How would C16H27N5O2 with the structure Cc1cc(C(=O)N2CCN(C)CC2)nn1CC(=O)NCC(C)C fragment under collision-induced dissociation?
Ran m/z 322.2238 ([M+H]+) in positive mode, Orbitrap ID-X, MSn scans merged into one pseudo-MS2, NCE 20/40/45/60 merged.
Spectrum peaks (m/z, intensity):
1) 44.049   2 <C2H6N+>
2) 54.034   19 <C3H4N+>
3) 56.049   3 <C3H6N+>
4) 68.049   3 <C4H6N+>
5) 70.065   3 <C4H8N+>
6) 72.044   13 <C3H6NO+>
7) 82.065   3 <C5H8N+>
8) 95.060   5 <C5H7N2+>
9) 97.076   8 <C5H9N2+>
10) 98.060   3 <C5H8NO+>
11) 98.084   10 <C5H10N2+>
12) 99.091   7 <C5H11N2+>
13) 101.107   3 <C5H13N2+>
14) 111.091   6 <C6H11N2+>
15) 123.055   30 <C6H7N2O+>
16) 167.045   3
17) 194.092   30 <C9H12N3O2+>
18) 222.124   3 <C11H16N3O2+>
19) 249.134   40 <C12H17N4O2+>
20) 322.223   100 <C16H28N5O2+>
